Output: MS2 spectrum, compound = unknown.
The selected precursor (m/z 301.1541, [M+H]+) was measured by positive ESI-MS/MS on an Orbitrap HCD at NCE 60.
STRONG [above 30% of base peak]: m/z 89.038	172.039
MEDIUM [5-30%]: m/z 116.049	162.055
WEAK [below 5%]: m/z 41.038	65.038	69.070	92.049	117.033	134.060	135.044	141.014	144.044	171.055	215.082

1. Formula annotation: C17H20N2O3
2. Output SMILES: CCC1(C)COCCN1C(=O)c1ccc(-c2cnco2)cc1
